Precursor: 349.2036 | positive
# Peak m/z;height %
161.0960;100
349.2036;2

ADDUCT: [M+H]+
NEUTRAL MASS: 348.1950
FORMULA: C21H24N4O
FRAGMENTS: 161.0960 C11H13O+
GROUPS: benzene ring
SMILES: O=C(c1ccc(C(C)(C)C)cc1)n1nc(-c2ccc(C)c(C)c2)nc1N
INSTRUMENT: Orbitrap ID-X
COLLISION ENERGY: NCE 30%
